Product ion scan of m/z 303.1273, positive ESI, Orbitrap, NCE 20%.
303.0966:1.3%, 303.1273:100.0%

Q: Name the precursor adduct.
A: [M+H]+
Q: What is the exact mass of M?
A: 302.1201
Q: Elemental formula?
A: C15H18N4OS
